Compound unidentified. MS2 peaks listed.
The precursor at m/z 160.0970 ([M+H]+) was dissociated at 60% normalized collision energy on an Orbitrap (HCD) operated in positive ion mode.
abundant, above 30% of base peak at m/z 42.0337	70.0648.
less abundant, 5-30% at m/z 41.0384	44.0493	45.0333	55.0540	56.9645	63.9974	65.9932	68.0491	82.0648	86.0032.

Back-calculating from [M+H]+, 160.0970 - 1.0073 yields a neutral mass of 159.0897 Da.
Just C7H13NO3 matches inside 5 ppm; mass error +1.1 ppm, RDBE 2.
Main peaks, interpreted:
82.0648 C5H8N+, loss of C2H6O3
70.0648 C4H8N+, loss of C3H6O3
55.0540 C4H7+, loss of C3H7NO3
45.0333 C2H5O+, loss of C5H9NO2
44.0493 C2H6N+, loss of C5H8O3
42.0337 C2H4N+, loss of C5H10O3
41.0384 C3H5+, loss of C4H9NO3
For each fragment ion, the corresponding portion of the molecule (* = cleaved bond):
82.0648 *CN1CC(*)(C)C1
70.0648 *N1CC(*)(C)C1
The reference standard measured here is 2-(3-Methoxy-3-methylazetidin-1-yl)acetic acid, C7H13NO3, COC1(C)CN(CC(=O)O)C1.
Other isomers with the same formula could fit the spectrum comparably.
